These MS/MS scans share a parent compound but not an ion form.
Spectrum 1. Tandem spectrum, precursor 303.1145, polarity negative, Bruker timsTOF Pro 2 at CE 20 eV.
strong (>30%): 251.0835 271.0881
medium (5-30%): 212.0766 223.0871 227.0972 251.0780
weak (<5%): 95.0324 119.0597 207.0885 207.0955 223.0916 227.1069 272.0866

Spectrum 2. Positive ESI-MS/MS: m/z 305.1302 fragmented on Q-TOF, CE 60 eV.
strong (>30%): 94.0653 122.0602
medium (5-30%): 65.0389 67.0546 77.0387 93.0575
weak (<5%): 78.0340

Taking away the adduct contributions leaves 304.1218 from 303.1145 as [M-H]-; 304.1229 from 305.1302 as [M+H]+.
formula: C16H17FN2O3
fragments: from the [M-H]- precursor, 271.0881 C15H12FN2O2-; 227.0972 C14H12FN2-; 223.0871 C14H11N2O-; 212.0766 C13H9FN2-; 119.0597 C7H7N2-
smiles: COC(=O)C(NC(=O)c1[nH]c(C)cc1C)c1ccccc1F
